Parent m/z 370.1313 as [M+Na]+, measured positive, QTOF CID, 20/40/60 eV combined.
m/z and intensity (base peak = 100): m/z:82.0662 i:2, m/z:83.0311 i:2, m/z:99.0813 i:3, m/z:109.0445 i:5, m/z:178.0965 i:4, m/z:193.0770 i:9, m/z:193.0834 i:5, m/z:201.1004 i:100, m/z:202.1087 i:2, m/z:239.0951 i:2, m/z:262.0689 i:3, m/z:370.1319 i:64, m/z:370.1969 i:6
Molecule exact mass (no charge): 347.1416
Parent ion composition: C16H21N5NaO2S+
Exercise: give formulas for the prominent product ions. 201.1004 C10H14N2NaO+; 178.0965 C9H12N3O+
What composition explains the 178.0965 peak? C9H12N3O+
Which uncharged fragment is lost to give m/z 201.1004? C6H7N3OS
What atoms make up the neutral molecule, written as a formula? C16H21N5O2S
Q: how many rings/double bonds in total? 9
What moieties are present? amide; urea; benzene ring
Q: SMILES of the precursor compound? CNC(=O)c1ccc(CN(C)C(=O)Nc2nnc(C(C)C)s2)cc1
